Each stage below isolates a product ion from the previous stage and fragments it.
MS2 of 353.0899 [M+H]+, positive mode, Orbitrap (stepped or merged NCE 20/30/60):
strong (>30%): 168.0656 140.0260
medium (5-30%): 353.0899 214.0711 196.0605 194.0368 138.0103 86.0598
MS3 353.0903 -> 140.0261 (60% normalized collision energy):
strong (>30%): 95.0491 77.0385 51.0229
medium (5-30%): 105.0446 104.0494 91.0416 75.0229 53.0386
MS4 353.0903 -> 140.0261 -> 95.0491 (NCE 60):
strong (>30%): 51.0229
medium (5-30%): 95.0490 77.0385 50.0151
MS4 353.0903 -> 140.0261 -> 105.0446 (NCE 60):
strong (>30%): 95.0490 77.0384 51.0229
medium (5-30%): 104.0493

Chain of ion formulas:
C16H18ClN2O5+ -(C9H11NO5)-> C7H7ClN+
Formula: C16H17ClN2O5
Smiles: O=C(NC1(C(=O)O)CCOC1)C1CC(=O)N(c2ccccc2Cl)C1
